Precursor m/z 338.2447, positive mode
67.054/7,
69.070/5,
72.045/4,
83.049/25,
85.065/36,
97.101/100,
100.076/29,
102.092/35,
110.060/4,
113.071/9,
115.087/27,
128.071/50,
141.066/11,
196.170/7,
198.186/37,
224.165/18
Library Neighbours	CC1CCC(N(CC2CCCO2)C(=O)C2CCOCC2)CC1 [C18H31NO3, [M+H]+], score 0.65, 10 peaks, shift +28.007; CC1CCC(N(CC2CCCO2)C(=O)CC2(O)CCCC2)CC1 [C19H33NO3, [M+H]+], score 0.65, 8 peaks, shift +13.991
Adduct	[M+H]+
Neutral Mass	337.2365
Candidate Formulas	C18H31N3O3 (+2.6 ppm), C13H32ClN7O (+5.2 ppm), C13H29F2N7O (-8.1 ppm); 16 CHNOPSFCl formulas within 10 ppm
Formula	C18H31N3O3
Precursor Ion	C18H32N3O3+
Smiles	CC1CCC(N(CC2CCCO2)C(=O)NC2CCN(C)C2=O)CC1
Instrument	Bruker timsTOF Pro 2
Collision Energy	40 eV
Ccs	185.0
